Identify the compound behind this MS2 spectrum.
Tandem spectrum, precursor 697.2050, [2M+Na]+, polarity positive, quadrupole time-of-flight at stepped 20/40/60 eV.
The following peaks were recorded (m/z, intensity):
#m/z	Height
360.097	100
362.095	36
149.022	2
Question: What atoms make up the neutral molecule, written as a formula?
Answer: C17H20ClNO4
Question: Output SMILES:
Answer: C1(C(=O)Nc2cc(Cl)ccc2OC2CCCC2)CC(C(=O)O)C1
